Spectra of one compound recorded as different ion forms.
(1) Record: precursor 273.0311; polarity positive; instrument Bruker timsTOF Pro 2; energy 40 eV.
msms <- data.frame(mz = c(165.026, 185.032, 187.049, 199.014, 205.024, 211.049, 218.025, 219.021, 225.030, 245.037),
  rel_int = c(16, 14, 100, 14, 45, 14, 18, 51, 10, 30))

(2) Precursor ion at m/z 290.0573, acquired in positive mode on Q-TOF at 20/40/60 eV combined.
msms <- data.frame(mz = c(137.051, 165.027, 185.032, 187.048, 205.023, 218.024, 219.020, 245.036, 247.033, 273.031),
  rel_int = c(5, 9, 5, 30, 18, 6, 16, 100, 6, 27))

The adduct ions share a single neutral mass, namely 289.0504 from 273.0311 as [M+H-NH3]+; 289.0500 from 290.0573 as [M+H]+.
Deduce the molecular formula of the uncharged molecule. C11H10F3N3OS
For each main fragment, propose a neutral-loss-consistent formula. from the [M+H]+ precursor, 273.031 C11H8F3N2OS+, 245.036 C10H8F3N2S+, 219.020 C8H6F3N2S+, 205.023 C10H6FN2S+, 187.048 C8H6F3N2+
Proposed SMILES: Cc1cc(C(F)(F)F)c(C#N)c(SC(C)C(N)=O)n1
